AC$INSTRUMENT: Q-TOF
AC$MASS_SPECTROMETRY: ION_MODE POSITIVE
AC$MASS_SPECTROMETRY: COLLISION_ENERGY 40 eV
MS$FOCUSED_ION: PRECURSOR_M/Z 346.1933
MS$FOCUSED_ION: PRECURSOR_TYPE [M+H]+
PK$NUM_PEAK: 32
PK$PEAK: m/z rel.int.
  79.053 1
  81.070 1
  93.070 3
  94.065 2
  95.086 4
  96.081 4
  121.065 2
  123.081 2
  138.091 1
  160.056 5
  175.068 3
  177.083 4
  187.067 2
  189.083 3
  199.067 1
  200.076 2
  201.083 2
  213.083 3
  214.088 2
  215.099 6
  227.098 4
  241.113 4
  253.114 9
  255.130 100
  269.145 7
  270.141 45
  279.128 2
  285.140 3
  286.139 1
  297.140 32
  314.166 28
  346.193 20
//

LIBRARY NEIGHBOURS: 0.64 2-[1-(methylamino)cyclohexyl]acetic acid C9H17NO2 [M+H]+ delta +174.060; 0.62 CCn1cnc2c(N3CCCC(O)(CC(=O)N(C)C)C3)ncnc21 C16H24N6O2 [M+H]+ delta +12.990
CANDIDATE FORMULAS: C13H30Cl2FN5 (-0.6 ppm), C19H24FN3O2 (+2.2 ppm), C18H32ClNOS (-9.5 ppm); 40 CHNOPSFCl formulas within 10 ppm
FORMULA: C19H24FN3O2
NEUTRAL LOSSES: CH4O (methanol) to 314.166
SMILES: COCc1cc(N2CCCC(CCC(N)=O)C2)c2cc(F)ccc2n1
